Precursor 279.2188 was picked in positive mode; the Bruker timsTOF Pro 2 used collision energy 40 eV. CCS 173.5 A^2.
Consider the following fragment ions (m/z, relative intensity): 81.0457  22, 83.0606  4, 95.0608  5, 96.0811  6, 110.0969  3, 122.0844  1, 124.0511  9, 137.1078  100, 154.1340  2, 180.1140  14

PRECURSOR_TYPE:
[M+H]+
Determine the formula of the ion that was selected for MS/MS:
C15H27N4O+
Note: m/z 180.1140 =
C9H14N3O+
From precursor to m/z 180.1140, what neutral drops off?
C6H13N
What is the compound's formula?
C15H26N4O
What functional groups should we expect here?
urea, imidazole
Tentative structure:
CC(C)Cn1ccnc1CNC(=O)NC1CCCC1C
